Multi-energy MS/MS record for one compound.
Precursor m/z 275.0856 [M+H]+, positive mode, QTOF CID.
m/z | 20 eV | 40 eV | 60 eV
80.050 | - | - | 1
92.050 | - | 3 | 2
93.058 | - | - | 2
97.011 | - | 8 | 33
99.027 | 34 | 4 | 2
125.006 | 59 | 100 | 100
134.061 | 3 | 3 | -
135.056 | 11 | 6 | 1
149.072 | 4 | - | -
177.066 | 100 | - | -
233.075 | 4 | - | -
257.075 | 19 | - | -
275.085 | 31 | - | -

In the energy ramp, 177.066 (C9H9N2O2+) starts as the base peak and 125.006 (C6H5OS+) ends as it.
Fragments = 257.075 C14H13N2OS+, 177.066 C9H9N2O2+, 135.056 C7H7N2O+, 125.006 C6H5OS+, 99.027 C5H7S+, 97.011 C5H5S+
Formula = C14H14N2O2S
Smiles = CC(=O)Nc1cccc(NC(=O)c2sccc2C)c1
